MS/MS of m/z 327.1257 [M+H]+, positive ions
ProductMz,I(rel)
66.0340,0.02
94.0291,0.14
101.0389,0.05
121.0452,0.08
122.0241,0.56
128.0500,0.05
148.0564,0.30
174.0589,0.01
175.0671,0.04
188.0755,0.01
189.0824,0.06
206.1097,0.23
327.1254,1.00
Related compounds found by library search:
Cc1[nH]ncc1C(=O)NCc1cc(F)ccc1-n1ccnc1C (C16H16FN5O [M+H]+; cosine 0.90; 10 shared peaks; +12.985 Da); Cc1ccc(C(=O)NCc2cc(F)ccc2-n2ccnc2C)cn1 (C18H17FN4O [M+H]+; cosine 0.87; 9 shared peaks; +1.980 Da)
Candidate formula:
C17H15FN4O2
Fragmentation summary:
206.1097 C11H13FN3+; 189.0824 C11H10FN2+; 175.0671 C10H8FN2+; 122.0241 C6H4NO2+; 94.0291 C5H4NO+
What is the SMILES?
Cc1nccn1-c1ccc(F)cc1CNC(=O)c1ccc(O)nc1
Instrument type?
Bruker timsTOF Pro 2
Collision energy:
stepped 20/40/60 eV
Collision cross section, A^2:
175.0
